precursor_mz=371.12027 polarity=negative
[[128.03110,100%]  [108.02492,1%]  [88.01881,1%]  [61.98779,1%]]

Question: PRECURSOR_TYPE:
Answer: [M+Cl]-
Question: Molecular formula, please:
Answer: C15H18F2N6O
Question: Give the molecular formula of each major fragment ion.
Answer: 128.03110 C6H4F2N-
Question: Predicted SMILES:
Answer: c1nc(N(C)C)nc(N(C)C)c1NC(=O)Nc1cc(F)cc(F)c1
Question: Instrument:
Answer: Orbitrap ID-X
Question: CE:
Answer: NCE 60%
